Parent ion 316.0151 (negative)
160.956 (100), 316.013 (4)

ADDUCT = [M-H]-
CANDIDATE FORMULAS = C13H13Cl2NO4 (+0.7 ppm), C8H12FNO9S (+2.2 ppm), C12H8ClN7S (-8.4 ppm); 75 CHNOPSFCl formulas within 10 ppm
FORMULA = C13H13Cl2NO4
GROUPS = carboxylic acid; amide; benzene ring; aryl chloride
SMILES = O=C(COc1ccc(Cl)cc1Cl)NC(C(=O)O)C1CC1
INSTRUMENT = Bruker timsTOF Pro 2
COLLISION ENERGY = 20 eV
CCS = 241.6
